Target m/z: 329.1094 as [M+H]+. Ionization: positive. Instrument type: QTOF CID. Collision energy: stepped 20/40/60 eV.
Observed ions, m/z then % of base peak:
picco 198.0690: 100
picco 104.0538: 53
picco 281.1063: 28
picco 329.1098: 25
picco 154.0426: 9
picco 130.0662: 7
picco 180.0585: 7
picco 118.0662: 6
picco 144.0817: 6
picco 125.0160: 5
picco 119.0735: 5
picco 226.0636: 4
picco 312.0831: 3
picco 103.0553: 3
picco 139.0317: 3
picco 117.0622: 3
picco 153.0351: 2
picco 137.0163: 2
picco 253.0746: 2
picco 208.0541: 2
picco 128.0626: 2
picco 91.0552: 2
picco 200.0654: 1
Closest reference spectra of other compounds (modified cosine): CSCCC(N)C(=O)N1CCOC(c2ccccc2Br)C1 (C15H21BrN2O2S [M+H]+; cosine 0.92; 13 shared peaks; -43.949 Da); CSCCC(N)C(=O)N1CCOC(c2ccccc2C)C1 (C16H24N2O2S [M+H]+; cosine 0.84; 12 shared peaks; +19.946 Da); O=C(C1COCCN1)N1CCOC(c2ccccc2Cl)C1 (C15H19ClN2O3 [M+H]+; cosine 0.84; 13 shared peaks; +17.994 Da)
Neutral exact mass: 328.1012
Best-fit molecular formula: C15H21ClN2O2S
Fragmentation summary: 281.1063 C14H18ClN2O2+, 198.0690 C10H13ClNO+, 104.0538 C4H10NS+
From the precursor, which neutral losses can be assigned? CH4S (methanethiol) to 281.1063
Q: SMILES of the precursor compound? CSCCC(N)C(=O)N1CCOC(c2ccccc2Cl)C1
